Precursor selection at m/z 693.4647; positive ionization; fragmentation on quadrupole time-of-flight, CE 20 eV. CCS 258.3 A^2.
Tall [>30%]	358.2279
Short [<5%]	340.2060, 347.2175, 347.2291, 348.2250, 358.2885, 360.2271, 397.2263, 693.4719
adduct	[2M+Na]+
neutral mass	335.2373
formula	C19H30FN3O
